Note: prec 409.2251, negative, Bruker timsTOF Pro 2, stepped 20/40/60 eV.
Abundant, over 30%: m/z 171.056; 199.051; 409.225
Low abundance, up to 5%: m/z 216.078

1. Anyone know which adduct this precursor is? [M-H]-
2. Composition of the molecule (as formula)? C23H30N4O3
3. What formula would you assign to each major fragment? 199.051 C11H7N2O2-, 171.056 C10H7N2O-
4. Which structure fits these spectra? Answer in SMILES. O=C(CCc1nc2ccccc2c(=O)[nH]1)N1CCC(C(=O)N2CCCCCC2)CC1
